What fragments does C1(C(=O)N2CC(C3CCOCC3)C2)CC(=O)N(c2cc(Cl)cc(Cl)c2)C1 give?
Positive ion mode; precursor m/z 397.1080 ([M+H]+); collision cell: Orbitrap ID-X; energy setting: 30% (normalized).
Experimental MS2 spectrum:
S (>30%): m/z 107.0855 [C8H11+] / 173.9874 [C7H6Cl2N+] / 224.1285 [C12H18NO3+]
M (5-30%): m/z 79.0541 [C6H7+] / 81.0698 [C6H9+] / 95.0855 [C7H11+] / 100.0392 [C4H6NO2+] / 105.0698 [C8H9+] / 123.0805 [C8H11O+] / 125.0961 [C8H13O+] / 196.1334 [C11H18NO2+] / 243.9835
